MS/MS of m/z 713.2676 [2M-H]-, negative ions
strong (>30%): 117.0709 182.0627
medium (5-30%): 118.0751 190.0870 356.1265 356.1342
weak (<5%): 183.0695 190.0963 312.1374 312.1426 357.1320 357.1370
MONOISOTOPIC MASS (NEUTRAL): 357.1376. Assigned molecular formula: C20H20FNO4. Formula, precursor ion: C40H39F2N2O8-. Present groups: carboxylic acid; amide; methoxy; benzene ring; pyrrolidine; aryl fluoride. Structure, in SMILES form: COC(C(=O)N1CC(C(=O)O)C(c2ccccc2)C1)c1ccc(F)cc1. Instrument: Bruker timsTOF Pro 2. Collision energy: 60 eV. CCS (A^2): 262.4.
